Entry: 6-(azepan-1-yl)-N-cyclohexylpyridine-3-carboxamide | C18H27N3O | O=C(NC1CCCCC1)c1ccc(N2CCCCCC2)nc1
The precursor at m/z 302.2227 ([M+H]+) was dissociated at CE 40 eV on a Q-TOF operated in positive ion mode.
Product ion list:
minor, 0-5%: [203.119, 218.130]
moderate, 5-30%: [121.040, 138.067, 150.067, 205.134, 232.145, 300.208]
major, 30-100%: [220.145, 302.223]
CCS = 185.7
